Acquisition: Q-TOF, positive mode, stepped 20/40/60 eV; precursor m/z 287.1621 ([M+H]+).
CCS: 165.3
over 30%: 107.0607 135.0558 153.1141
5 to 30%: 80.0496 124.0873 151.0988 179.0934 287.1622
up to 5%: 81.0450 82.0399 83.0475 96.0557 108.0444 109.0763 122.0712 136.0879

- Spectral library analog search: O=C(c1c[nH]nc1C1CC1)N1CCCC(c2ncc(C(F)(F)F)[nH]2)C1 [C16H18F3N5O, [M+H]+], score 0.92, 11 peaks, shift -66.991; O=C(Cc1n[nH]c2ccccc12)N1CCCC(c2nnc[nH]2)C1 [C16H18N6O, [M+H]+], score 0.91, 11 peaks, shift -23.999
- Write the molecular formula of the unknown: C14H18N6O
- Annotated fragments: 179.0934 C8H11N4O+; 153.1141 C7H13N4+; 151.0988 C7H11N4+; 135.0558 C7H7N2O+; 124.0873 C6H10N3+; 107.0607 C6H7N2+; 80.0496 C5H6N+
- Groups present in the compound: amide; piperidine; pyrazole
- Inferred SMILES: O=C(c1c[nH]nc1C1CC1)N1CCCC(c2nnc[nH]2)C1
